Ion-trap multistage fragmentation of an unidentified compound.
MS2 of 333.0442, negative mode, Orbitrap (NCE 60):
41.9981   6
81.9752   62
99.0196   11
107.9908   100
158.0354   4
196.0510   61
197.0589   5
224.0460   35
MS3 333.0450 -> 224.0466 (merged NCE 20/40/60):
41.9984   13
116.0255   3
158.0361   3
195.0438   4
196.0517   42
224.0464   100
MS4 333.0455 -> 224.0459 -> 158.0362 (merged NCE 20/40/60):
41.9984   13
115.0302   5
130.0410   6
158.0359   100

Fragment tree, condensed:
C17H9N4O2S- -(C5H3NS)-> C12H6N3O2- -(C4H2O)-> C8H4N3O-
- Ionized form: [M-H]-
- Determine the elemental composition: C17H10N4O2S
- Tentative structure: O=C(Nc1ccc2nc(-c3ccco3)[nH]c2c1)c1sccc1C#N
